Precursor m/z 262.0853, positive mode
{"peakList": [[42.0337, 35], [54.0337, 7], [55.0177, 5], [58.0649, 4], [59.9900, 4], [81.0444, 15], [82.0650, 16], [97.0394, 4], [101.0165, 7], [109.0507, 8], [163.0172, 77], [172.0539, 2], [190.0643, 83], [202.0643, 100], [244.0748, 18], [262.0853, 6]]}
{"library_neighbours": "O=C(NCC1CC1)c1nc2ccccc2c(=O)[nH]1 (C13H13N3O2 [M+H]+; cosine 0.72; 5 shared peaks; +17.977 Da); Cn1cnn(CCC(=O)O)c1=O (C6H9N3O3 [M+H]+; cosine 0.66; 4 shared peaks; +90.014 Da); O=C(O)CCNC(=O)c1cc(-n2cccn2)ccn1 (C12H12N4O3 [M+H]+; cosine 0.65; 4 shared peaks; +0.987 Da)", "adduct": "[M+H]+", "formula": "C9H15N3O4S", "neutral_losses": "C2H4O2 (acetic acid) to 202.0643", "smiles": "CCN(CCC(=O)O)S(=O)(=O)c1cn(C)cn1", "instrument": "Orbitrap ID-X", "collision_energy": "NCE 20/30/60 merged"}
